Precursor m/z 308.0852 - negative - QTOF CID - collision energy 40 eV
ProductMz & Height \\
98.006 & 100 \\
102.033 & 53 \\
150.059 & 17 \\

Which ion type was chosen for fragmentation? [M-H]-
What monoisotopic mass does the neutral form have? 309.0936
Which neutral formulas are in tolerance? C14H13F2N3O3 (-0.1 ppm), C17H15N3OS (-3.6 ppm), C7H18F2N3O6P (+7.6 ppm), C12H15N5O3S (+9.4 ppm); 50 CHNOPSFCl formulas within 10 ppm
What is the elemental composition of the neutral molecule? C17H15N3OS
Peak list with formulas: 102.033 C7H4N-; 98.006 C4H4NS-
Rings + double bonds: 12
Substructures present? amide, benzene ring, pyridine
Structure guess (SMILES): Cc1nscc1C(=O)NC(c1ccccc1)c1cccnc1
